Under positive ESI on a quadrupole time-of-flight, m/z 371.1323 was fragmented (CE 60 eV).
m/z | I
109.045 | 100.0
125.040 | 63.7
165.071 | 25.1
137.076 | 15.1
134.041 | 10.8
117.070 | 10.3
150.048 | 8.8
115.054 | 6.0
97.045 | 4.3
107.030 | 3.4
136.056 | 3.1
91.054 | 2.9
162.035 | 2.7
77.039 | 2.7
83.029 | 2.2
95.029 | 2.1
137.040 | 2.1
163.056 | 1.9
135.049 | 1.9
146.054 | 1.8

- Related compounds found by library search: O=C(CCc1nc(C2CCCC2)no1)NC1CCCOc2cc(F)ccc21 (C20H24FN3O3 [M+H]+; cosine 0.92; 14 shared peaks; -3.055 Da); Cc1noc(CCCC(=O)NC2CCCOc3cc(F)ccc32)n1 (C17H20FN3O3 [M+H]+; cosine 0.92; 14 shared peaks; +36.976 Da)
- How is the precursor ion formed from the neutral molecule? [M+H]+
- Which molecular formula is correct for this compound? C19H16F2N4O2
- Which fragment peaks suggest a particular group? 109.045 = fluorobenzyl, 91.054 = benzyl/tropylium, 77.039 = phenyl
- Elucidated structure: O=C(NC1CCCOc2cc(F)ccc21)c1cn(-c2ccc(F)cc2)nn1
